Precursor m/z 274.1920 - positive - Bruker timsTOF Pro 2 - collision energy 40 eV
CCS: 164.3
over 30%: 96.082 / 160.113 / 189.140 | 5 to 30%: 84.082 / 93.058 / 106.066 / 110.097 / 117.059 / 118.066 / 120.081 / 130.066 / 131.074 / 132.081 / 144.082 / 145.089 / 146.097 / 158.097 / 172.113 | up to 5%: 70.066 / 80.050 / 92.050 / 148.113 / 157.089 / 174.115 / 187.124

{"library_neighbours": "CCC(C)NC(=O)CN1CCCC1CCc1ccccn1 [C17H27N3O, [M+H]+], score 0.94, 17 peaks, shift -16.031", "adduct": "[M+H]+", "neutral_mass": "273.1841", "candidate_formulas": "C16H23N3O (+2.2 ppm), C11H23F4N3 (+7.0 ppm), C9H20FN9 (+7.9 ppm); 6 CHNOPSFCl formulas within 10 ppm", "formula": "C16H23N3O", "fragments": "189.140 C12H17N2+, 160.113 C11H14N+, 96.082 C6H10N+", "smiles": "O=C(CN1CCCC1CCc1ccccn1)NC1CC1"}
